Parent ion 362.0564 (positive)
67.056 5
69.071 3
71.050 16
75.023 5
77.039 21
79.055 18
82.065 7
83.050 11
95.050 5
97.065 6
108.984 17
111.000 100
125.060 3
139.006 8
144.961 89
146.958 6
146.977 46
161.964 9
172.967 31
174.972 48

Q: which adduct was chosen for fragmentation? [M+H]+. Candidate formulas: C16H12ClF4NO2 (-0.4 ppm), C20H9F2N3S (+1.7 ppm), C15H17Cl2NO5 (+2.1 ppm), C17H16ClN3S2 (+4.7 ppm); 131 CHNOPSFCl formulas within 10 ppm. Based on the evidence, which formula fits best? C15H17Cl2NO5. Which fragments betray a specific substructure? 77.039 = phenyl. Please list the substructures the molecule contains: carboxylic acid; amide; benzene ring; aryl chloride. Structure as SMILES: C(=O)(COc1ccc(Cl)cc1Cl)NC1(CC(=O)O)CCOCC1. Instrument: Bruker timsTOF Pro 2. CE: 60 eV. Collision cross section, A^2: 179.6.
